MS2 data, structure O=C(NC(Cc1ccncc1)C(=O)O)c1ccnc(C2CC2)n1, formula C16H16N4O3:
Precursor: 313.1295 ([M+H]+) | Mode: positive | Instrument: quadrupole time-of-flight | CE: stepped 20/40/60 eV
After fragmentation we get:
93.0577|2%(C6H7N+) 104.0499|28%(C7H6N+) 106.0655|8%(C7H8N+) 119.0608|6%(C7H7N2+) 150.0556|100%(C8H8NO2+) 164.0821|9%(C8H10N3O+) 313.1300|5%(C16H17N4O3+).
CCS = 181.6
